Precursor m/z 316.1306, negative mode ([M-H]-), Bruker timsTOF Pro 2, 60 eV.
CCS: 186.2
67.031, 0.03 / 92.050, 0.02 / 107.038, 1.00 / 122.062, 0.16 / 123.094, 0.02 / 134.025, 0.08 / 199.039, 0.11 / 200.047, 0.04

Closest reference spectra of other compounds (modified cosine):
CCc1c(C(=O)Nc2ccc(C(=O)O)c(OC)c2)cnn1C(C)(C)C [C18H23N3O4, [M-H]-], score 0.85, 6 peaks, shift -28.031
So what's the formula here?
C16H19N3O4
Exercise: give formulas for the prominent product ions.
200.047 C10H6N3O2-, 134.025 C7H4NO2-, 122.062 C7H8NO-, 107.038 C6H5NO-, 67.031 C3H3N2-
Detected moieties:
carboxylic acid; amide; methoxy; benzene ring; pyrazole
Report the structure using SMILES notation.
COc1cc(NC(=O)c2cnn(C(C)(C)C)c2)ccc1C(=O)O
What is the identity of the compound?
4-(1-tert-butyl-1H-pyrazole-4-amido)-2-methoxybenzoic acid
